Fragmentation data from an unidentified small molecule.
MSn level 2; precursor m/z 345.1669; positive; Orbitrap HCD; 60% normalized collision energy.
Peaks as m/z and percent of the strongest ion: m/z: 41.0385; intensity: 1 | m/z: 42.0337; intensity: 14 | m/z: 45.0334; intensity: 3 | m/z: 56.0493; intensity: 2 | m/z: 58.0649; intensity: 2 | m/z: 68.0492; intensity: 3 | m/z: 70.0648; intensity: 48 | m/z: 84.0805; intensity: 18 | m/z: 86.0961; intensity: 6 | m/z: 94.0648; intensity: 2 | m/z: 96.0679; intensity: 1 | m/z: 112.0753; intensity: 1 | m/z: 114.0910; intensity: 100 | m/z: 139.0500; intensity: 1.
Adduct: [M+H]+
Formula: C16H20N6O3
Smiles: NC(=O)c1ccc(C(=O)Nc2cnn(CCN3CCOCC3)c2)nc1
